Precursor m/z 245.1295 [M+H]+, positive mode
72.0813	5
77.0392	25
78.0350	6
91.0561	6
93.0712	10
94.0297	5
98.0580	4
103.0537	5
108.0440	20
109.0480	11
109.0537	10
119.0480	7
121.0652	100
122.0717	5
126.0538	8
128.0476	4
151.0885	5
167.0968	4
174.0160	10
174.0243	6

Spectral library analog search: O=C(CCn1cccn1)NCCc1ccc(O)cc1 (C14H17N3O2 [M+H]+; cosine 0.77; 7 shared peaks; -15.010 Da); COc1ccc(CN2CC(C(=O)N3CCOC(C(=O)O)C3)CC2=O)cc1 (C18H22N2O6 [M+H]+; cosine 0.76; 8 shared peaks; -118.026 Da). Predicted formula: C14H16N2O2. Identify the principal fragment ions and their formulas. 121.0652 C8H9O+, 109.0537 C6H7NO+, 108.0440 C6H6NO+, 93.0712 C7H9+, 91.0561 C7H7+, 78.0350 C5H4N+, 77.0392 C6H5+, 72.0813 C4H10N+. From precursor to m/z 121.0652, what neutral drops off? C6H8N2O. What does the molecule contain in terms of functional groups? amide, furan. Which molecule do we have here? 1-methyl-N-(4,5,6,7-tetrahydro-1-benzofuran-4-yl)-1H-pyrrole-2-carboxamide. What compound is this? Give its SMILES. Cn1cccc1C(=O)NC1CCCc2occc21. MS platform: Bruker timsTOF Pro 2. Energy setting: stepped 20/40/60 eV. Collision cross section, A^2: 153.3.
